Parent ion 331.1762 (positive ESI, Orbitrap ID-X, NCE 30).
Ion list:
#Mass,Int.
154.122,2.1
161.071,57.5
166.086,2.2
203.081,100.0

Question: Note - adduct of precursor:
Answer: [M+H]+
Question: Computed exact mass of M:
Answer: 330.1692
Question: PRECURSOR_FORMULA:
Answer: C17H23N4O3+
Question: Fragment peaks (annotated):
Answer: 203.081 C11H11N2O2+, 161.071 C9H9N2O+
Question: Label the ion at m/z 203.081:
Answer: C11H11N2O2+
Question: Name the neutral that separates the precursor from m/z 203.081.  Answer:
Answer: C6H12N2O
Question: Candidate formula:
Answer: C17H22N4O3
Question: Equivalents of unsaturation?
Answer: 9
Question: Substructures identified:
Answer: amide, benzene ring, piperidine, imidazole
Question: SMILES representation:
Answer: Cn1c(=O)n(CCC(=O)N2CCCC(C(N)=O)C2)c2ccccc21
